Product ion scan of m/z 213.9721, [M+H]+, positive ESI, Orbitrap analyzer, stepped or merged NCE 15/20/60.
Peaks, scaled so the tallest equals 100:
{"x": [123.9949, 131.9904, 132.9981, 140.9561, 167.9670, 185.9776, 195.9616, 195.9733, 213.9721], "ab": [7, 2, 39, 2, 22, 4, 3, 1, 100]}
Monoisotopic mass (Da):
212.9651
Report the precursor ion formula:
C8H5ClNO2S+
Peak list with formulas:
185.9776 C7H5ClNOS+; 167.9670 C7H3ClNS+; 132.9981 C7H3NS+
Assign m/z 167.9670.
C7H3ClNS+
Neutral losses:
CO (carbon monoxide) to 185.9776; CH2O2 (formic acid (or H2O + CO)) to 167.9670
Identify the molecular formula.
C8H4ClNO2S
Which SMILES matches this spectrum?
O=C(O)c1csc2cc(Cl)cnc12
Name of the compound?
6-chlorothieno[3,2-b]pyridine-3-carboxylic acid
